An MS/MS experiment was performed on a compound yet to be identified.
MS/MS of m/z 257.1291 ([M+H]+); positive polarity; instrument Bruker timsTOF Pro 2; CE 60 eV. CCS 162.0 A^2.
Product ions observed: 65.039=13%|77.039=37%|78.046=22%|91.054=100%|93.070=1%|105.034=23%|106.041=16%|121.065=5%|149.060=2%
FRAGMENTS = 105.034 C7H5O+, 91.054 C7H7+, 77.039 C6H5+
FORMULA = C15H16N2O2
RDBE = 9
SMILES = COc1cc(C(=O)NCc2ccccn2)ccc1C
